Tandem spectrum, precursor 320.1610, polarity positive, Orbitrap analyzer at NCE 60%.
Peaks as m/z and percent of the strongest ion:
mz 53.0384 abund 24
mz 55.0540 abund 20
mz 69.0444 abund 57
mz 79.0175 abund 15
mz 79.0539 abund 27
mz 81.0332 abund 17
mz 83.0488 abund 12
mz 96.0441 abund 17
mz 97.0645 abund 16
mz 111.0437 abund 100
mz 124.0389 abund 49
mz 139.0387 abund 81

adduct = [M+H]+
neutral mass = 319.1532
precursor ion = C16H22N3O4+
fragments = 139.0387 C7H7O3+, 124.0389 C6H6NO2+, 111.0437 C6H7O2+, 96.0441 C5H6NO+, 79.0539 C6H7+, 69.0444 C3H5N2+, 55.0540 C4H7+, 53.0384 C4H5+
formula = C16H21N3O4
rdbe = 8
groups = amide, alcohol, methoxy, furan, imidazole
smiles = COCc1ccc(C(=O)NC2CC(Cn3ccnc3)CC2O)o1
